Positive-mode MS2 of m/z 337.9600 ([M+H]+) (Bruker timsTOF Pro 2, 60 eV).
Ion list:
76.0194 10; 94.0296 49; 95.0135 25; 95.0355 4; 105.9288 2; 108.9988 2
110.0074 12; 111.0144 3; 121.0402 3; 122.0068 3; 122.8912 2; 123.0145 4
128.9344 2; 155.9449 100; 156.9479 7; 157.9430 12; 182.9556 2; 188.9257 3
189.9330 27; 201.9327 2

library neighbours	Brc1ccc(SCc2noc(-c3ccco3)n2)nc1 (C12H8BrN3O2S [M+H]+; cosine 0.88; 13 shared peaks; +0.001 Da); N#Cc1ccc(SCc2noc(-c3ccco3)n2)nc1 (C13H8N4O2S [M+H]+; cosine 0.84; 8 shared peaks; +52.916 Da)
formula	C12H8BrN3O2S
smiles	Brc1cccnc1SCc1noc(-c2ccco2)n1
